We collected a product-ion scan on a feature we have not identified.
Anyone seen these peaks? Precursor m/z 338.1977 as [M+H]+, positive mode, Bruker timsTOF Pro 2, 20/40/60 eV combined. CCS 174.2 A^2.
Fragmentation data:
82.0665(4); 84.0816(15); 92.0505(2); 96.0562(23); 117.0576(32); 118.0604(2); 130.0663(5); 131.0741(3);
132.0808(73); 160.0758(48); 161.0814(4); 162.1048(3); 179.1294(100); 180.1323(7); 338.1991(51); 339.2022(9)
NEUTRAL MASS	337.1903
PRECURSOR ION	C19H24N5O+
FORMULA	C19H23N5O
RDBE	11
SMILES	O=C(C1CCCc2cccnc21)N1CCC(Nc2cccnn2)CC1
